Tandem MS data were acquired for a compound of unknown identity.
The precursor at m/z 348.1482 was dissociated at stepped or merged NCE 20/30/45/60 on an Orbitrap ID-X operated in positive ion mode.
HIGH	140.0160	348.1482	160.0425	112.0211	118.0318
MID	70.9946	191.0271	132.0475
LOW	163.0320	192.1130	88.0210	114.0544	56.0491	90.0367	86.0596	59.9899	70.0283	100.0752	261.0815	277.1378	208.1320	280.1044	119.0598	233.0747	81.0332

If [M+H]+ is correct, the neutral compound is 348.1482 - 1.0073 = 347.1409 Da.
Only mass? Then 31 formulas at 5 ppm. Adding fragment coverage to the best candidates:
C13H25ClF3N3S -0.2 ppm, 47%
C11H22ClN9S +0.5 ppm, 64%
C15H25NO6S +1.9 ppm, 92%
C16H21N5O2S -1.9 ppm, 98%
C9H26N5O5PS +4.9 ppm, 45%
C16H21N5O2S explains m/z 119.0598 as C7H7N2+, a fragment for which C15H25NO6S has no subformula.
C16H21N5O2S (-1.9 ppm, RDBE 9) gives the best fit to the product ions.
Top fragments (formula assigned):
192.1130 C10H14N3O+, loss of C6H8N2OS
140.0160 C6H6NOS+, loss of C10H16N4O
112.0211 C5H6NS+, loss of C11H16N4O2
86.0596 C4H8NO+, loss of C12H14N4OS
56.0491 C3H6N+, loss of C13H16N4O2S
Q: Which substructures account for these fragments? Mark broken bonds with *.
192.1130 *Cc1cc(C)nc(N2CCOCC2)n1
140.0160 *C(=O)c1sc(C)nc1C
112.0211 *c1sc(C)nc1C
86.0596 *N1CCOCC1
All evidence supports C16H21N5O2S with the connectivity Cc1cc(CNC(=O)c2sc(C)nc2C)nc(N2CCOCC2)n1.
